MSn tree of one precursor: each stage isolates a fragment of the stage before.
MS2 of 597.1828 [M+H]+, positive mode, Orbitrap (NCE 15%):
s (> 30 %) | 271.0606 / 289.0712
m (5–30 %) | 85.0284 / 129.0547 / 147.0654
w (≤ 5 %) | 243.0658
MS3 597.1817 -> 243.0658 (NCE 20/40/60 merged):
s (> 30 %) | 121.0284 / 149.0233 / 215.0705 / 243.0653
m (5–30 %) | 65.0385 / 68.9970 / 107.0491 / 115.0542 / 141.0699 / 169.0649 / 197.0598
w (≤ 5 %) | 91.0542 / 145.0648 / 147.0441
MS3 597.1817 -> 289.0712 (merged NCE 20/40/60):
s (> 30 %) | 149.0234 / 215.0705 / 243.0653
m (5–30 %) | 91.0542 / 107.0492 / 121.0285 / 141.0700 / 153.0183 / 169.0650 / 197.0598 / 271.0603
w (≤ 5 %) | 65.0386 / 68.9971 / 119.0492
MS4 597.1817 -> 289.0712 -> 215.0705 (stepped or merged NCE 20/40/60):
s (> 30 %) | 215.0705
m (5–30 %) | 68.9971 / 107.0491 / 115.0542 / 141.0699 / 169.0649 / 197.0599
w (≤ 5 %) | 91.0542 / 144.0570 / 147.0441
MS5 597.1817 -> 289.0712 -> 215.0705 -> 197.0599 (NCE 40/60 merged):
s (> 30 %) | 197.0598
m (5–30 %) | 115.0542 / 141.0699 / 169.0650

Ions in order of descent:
C27H33O15+ -(C13H22O11)-> C14H11O4+
C27H33O15+ -(C12H20O9)-> C15H13O6+ -(C2H2O3)-> C13H11O3+ -(H2O)-> C13H9O2+
{"formula": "C27H32O15", "smiles": "CC1OC(OCC2OC(Oc3cc(O)cc4c3C(=O)C(O)(Cc3ccc(O)cc3)O4)C(O)C(O)C2O)C(O)C(O)C1O"}
